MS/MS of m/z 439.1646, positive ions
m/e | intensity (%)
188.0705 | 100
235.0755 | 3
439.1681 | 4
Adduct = [M+H]+
Neutral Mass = 438.1571
Candidate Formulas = C22H23ClN6O2 (+0.5 ppm), C19H24ClFN6O3 (-2.1 ppm), C18H31ClN2O6S (-4.1 ppm), C17H28F5O5P (-4.9 ppm); 112 CHNOPSFCl formulas within 5 ppm
Formula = C22H23ClN6O2
Precursor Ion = C22H24ClN6O2+
Fragments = 188.0705 C11H10NO2+
Smiles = O=C(NC1CCN(c2nnc3ccc(Cl)cn23)CC1)c1ccc(N2CCCC2=O)cc1
Name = N-(1-{6-CHLORO-[1,2,4]TRIAZOLO[4,3-A]PYRIDIN-3-YL}PIPERIDIN-4-YL)-4-(2-OXOPYRROLIDIN-1-YL)BENZAMIDE
Instrument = Orbitrap ID-X
Collision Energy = NCE 30%
